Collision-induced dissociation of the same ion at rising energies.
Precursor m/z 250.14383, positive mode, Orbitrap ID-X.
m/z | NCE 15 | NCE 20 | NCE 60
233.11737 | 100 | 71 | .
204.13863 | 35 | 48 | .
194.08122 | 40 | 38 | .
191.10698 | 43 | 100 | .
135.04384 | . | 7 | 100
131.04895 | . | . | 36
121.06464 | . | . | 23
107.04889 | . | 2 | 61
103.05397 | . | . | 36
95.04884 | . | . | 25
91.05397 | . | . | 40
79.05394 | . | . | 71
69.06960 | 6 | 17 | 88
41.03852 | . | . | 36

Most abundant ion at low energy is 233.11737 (C14H17O3+); at high energy it is 135.04384 (C8H7O2+).
Adduct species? [M+H]+. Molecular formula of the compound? C14H19NO3. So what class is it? Carboxylic acids and derivatives / Amino acids, peptides, and analogues. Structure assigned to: 3-dimethylallyl-l-tyrosine. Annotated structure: CC(C)=CCc1cc(CC(N)C(=O)O)ccc1O.
